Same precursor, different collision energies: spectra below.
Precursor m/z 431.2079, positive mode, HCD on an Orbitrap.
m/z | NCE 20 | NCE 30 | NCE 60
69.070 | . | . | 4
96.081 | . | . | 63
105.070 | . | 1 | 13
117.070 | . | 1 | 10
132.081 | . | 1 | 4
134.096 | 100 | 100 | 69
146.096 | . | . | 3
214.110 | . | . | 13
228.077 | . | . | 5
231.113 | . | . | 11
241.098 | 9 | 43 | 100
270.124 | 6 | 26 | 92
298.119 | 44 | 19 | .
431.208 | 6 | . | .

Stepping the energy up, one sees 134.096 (C9H12N+) lose its lead to 241.098 (C14H13N2O2+).
- Selected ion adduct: [M+H]+
- Based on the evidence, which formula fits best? C25H26N4O3
- SMILES: O=C(NCC(=O)N1CCc2ccccc2C1)c1ccc2c(=O)n3c(nc2c1)CCCCC3
